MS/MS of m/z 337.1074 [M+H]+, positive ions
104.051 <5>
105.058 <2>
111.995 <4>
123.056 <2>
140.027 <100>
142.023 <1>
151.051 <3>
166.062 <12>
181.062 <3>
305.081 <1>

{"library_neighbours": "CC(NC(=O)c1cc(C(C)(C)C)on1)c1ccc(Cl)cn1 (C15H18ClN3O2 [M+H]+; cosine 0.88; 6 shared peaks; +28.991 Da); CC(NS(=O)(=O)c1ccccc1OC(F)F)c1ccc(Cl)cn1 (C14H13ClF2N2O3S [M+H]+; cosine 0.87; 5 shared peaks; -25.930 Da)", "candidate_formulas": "C15H17ClN4O3 (+3.6 ppm), C8H19F3N6OS2 (-3.8 ppm), C7H22Cl2N8OS (-3.9 ppm), C11H15F3N6OS (+6.3 ppm); 94 CHNOPSFCl formulas within 10 ppm", "formula": "C15H17ClN4O3", "precursor_ion": "C15H18ClN4O3+", "fragments": "166.062 C7H8N3O2+; 151.051 C7H7N2O2+; 140.027 C7H7ClN+; 111.995 C5H3ClN+; 104.051 C7H6N+", "smiles": "COCCn1nc(C(=O)NC(C)c2ccc(Cl)cn2)ccc1=O", "instrument": "Bruker timsTOF Pro 2", "collision_energy": "40 eV", "ccs": "180.5"}
